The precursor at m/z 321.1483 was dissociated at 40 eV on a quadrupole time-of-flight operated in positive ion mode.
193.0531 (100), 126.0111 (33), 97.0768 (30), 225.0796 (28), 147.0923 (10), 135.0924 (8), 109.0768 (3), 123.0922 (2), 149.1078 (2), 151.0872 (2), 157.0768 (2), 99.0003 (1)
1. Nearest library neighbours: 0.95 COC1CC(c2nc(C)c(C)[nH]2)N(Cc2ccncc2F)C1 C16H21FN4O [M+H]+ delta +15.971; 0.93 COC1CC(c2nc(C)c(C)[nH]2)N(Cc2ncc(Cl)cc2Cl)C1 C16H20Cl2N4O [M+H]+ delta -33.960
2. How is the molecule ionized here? [M+H]+
3. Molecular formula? C16H21ClN4O
4. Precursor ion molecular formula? C16H22ClN4O+
5. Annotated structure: COC1CC(c2nc(C)c(C)[nH]2)N(Cc2ccncc2Cl)C1
6. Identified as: 3-chloro-4-{[(2S,4R)-2-(4,5-dimethyl-1H-imidazol-2-yl)-4-methoxypyrrolidin-1-yl]methyl}pyridine
